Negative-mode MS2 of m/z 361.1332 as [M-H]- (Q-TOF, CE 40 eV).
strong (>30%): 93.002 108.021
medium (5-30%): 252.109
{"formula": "C17H22N4O3S", "smiles": "CCS(=O)(=O)N1CCC(C(=O)Nc2cn[nH]c2)(c2ccccc2)CC1"}
